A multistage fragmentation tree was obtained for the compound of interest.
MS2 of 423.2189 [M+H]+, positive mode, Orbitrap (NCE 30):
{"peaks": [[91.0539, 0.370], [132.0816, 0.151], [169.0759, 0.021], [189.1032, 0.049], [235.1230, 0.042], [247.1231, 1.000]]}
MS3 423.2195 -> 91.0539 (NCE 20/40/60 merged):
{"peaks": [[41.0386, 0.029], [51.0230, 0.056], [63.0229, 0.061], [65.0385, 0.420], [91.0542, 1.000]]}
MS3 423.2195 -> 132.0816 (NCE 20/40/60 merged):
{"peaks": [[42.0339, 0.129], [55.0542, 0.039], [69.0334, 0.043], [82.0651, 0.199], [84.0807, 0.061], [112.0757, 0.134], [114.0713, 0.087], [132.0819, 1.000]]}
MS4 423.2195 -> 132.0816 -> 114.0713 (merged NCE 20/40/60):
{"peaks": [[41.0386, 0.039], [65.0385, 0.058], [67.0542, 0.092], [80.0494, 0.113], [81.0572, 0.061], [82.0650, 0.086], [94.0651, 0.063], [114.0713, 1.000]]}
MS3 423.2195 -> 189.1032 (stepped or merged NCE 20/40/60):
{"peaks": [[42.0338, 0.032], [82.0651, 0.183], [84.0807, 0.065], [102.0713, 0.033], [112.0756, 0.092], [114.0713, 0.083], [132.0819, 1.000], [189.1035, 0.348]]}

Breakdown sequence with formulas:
C24H28FN4O2+ -(C17H21FN4O2)-> C7H7+
C24H28FN4O2+ -(C18H17N3O)-> C6H11FNO+ -(H2O)-> C6H9FN+
C24H28FN4O2+ -(C16H14N2)-> C8H14FN2O2+
- Formula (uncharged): C24H27FN4O2
- Structure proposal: O=C(CN1CCC(F)(CO)C1)NCc1cn(Cc2ccccc2)nc1-c1ccccc1
